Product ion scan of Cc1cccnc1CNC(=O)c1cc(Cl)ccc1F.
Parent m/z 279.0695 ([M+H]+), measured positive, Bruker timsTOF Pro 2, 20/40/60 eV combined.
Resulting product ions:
productMz: 77.040 | RelativeIntensity: 93
productMz: 79.056 | RelativeIntensity: 76
productMz: 106.066 | RelativeIntensity: 651
productMz: 108.985 | RelativeIntensity: 120
productMz: 128.991 | RelativeIntensity: 405 | ion: C6H3ClF+
productMz: 156.986 | RelativeIntensity: 619 | ion: C7H3ClFO+
productMz: 156.998 | RelativeIntensity: 82
productMz: 261.060 | RelativeIntensity: 304 | ion: C14H11ClFN2+
productMz: 279.070 | RelativeIntensity: 999 | ion: C14H13ClFN2O+
